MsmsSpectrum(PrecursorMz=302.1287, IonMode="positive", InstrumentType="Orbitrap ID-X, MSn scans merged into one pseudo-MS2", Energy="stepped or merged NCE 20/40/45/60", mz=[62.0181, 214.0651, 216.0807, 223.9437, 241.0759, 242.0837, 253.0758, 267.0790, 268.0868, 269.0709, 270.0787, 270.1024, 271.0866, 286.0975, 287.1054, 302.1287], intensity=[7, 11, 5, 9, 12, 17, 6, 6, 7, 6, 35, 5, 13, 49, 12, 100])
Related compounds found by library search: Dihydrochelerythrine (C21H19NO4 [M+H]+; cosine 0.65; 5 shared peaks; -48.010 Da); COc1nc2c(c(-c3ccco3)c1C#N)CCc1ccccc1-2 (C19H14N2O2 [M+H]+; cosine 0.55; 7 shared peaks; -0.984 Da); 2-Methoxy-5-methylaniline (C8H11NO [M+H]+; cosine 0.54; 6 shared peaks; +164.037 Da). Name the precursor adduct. [M+H]+. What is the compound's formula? C19H15N3O. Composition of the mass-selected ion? C19H16N3O+. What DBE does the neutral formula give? 14. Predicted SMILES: COc1nc(N)c(C#N)c(-c2ccccc2)c1-c1ccccc1. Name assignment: 2-amino-6-methoxy-4,5-diphenylnicotinonitrile.
